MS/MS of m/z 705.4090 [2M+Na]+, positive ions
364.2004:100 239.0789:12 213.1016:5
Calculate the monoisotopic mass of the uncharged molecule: 341.2103
Best-fit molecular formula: C20H27N3O2
Determine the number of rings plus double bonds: 9
Enter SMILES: O=C(NCCC1=CCCCC1)NCc1cccc(NC(=O)C2CC2)c1
Instrument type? Bruker timsTOF Pro 2
CE: 60 eV
Collision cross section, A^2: 264.2
